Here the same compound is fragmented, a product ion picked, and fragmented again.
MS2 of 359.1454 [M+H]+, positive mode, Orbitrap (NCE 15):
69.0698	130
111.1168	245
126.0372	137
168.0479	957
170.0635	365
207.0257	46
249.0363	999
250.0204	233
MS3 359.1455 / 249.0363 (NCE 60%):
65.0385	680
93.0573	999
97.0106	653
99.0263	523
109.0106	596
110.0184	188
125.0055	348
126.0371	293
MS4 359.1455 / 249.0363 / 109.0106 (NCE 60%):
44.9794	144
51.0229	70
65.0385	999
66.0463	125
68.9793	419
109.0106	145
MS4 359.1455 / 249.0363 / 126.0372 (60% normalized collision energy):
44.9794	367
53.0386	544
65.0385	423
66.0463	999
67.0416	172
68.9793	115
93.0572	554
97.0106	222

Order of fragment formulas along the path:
C16H27N2O3S2+, minus C8H14 gives C8H13N2O3S2+, minus C2H8N2O3S gives C6H5S+
C16H27N2O3S2+, minus C8H14 gives C8H13N2O3S2+, minus C2H5NO3S gives C6H8NS+
1. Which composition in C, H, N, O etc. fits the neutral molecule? C16H26N2O3S2
2. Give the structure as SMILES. CC(=O)NCCc1ccc(S(=O)(=O)NC2CCCCCCC2)s1
